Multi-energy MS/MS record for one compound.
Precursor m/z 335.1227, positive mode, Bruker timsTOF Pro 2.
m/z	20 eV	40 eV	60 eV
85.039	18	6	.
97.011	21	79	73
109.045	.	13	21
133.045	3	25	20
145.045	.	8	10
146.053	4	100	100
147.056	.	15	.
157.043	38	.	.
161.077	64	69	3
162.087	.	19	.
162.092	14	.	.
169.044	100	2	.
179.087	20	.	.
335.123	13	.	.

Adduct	[M+H]+
Formula	C17H19FN2O2S
Smiles	O=C(NCc1ccsc1)NCC1CCOC1c1ccc(F)cc1
